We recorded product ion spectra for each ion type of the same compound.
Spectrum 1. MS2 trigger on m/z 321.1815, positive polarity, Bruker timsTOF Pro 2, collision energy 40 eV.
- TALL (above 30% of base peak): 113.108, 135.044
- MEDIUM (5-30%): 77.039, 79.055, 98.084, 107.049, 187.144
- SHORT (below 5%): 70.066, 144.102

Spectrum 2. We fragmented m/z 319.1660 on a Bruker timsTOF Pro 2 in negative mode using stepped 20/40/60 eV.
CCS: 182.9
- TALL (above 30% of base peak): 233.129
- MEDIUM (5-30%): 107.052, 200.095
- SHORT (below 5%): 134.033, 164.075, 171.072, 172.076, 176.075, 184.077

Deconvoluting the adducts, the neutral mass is 320.1742 from 321.1815 as [M+H]+, 320.1733 from 319.1660 as [M-H]-.
{"formula": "C17H24N2O4", "fragments": "from the [M+H]+ precursor, 187.144 C9H19N2O2+, 135.044 C8H7O2+, 113.108 C6H13N2+, 98.084 C5H10N2+, 77.039 C6H5+", "smiles": "c1ccc(C(=O)N2CCN(CCC(=O)OC)CC2C)c(O)c1C"}
